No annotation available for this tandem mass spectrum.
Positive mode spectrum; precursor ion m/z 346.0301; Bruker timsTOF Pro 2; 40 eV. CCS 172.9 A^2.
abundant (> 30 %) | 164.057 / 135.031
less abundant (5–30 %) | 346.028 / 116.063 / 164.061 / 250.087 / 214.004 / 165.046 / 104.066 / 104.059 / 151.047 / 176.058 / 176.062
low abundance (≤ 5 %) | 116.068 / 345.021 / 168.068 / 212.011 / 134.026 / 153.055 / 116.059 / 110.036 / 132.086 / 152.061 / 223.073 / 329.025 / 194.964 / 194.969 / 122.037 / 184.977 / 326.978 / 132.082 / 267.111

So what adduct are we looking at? [M+H]+
Neutral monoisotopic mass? 345.0225
Which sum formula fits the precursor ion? C14H13BrN5O+
Fragment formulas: 345.021 C14H12BrN5O+; 250.087 C14H10N4O+; 176.058 C7H6N5O+; 164.057 C6H6N5O+; 151.047 C5H5N5O+; 135.031 C5H3N4O+; 116.063 C9H8+
Q: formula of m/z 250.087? C14H10N4O+
Neutral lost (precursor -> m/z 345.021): H
From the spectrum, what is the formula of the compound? C14H12BrN5O
What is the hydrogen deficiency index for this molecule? 11
Annotated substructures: aniline nitrogen, benzene ring, pyrazole, pyrimidine, aryl bromide
Output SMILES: c12c(Br)cccc1CN(c1nc(=O)c3cn[nH]c3[nH]1)CC2
